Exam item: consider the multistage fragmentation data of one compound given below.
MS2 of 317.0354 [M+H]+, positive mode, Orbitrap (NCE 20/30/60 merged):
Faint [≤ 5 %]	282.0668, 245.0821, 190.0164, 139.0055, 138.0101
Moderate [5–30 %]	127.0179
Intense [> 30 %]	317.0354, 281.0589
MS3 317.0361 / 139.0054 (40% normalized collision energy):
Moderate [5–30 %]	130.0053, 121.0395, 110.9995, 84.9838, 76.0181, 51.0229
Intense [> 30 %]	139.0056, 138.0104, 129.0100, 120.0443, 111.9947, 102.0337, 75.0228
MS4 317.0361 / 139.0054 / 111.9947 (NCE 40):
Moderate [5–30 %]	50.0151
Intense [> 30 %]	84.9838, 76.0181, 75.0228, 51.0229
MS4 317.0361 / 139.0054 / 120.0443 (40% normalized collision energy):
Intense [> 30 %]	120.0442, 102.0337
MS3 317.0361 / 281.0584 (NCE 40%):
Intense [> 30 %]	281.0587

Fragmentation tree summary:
C15H11Cl2N4+, minus ClH gives C15H10ClN4+
Formula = C15H10Cl2N4
Smiles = Clc1cccc(Nc2nccc(-c3ccnc(Cl)c3)n2)c1
